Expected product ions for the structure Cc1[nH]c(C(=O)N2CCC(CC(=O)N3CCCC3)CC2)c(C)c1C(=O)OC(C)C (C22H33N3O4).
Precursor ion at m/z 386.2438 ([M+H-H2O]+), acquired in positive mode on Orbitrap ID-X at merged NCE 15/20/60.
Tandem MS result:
46.0650 52
93.0696 4 C7H9+
108.0679 3 C6H8N2+
109.0757 10 C6H9N2+
110.0595 3 C6H8NO+
121.0645 11 C8H9O+
135.0915 9 C8H11N2+
147.0679 4 C9H9NO+
150.0786 3 C8H10N2O+
151.0863 50 C8H11N2O+
163.0864 15 C9H11N2O+
163.1116 8 C11H15O+
177.1024 5 C10H13N2O+
205.0973 5 C11H13N2O2+
341.1859 100
386.2442 12 C22H32N3O3+
